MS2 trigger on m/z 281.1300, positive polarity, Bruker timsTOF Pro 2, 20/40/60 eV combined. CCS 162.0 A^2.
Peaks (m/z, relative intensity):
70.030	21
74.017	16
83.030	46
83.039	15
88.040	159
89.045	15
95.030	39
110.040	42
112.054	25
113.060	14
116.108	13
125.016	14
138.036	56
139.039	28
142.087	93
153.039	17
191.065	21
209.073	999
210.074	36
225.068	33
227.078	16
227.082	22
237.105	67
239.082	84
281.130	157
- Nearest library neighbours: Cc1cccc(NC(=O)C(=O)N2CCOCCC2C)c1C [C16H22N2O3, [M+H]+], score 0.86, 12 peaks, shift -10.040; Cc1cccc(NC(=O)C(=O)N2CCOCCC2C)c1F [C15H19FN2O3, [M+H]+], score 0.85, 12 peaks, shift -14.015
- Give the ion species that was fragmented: [M+H]+
- Exact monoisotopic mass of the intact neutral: 280.1223
- Formulas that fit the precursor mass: C14H17FN2O3 (+1.4 ppm), C17H16N2O2 (+5.5 ppm), C14H17F5 (-8.3 ppm); 24 CHNOPSFCl formulas within 10 ppm
- Composition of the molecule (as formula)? C14H17FN2O3
- MS2 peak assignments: 237.105 C12H14FN2O2+; 225.068 C10H10FN2O3+; 209.073 C10H10FN2O2+; 142.087 C7H12NO2+; 138.036 C7H5FNO+; 110.040 C6H5FN+; 95.030 C6H4F+; 88.040 C3H6NO2+
- Compound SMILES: CC1CCOCCN1C(=O)C(=O)Nc1cccc(F)c1
